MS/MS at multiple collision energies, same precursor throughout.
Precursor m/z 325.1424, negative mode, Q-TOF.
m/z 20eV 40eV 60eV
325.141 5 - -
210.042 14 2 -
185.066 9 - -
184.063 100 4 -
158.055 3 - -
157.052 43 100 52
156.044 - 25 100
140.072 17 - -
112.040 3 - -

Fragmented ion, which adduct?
[M-H]-
Elemental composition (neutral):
C16H18N6O2
Resolved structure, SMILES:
N#Cc1cccnc1-n1cc(NC(=O)NCCC2(O)CCC2)cn1
